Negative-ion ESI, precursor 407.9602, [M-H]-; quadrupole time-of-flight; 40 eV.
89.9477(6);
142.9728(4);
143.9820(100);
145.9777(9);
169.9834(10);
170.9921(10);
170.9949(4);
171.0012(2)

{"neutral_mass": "408.9667", "formula": "C14H12BrN5OS2", "fragments": "169.9834 C5H4N3S2-, 143.9820 C4H4N2S2-, 142.9728 C4H3N2S2-", "groups": "thioether; benzene ring; aryl bromide", "smiles": "Brc1ccccc1-c1nnc(CSc2nnc(NC3CC3)s2)o1"}
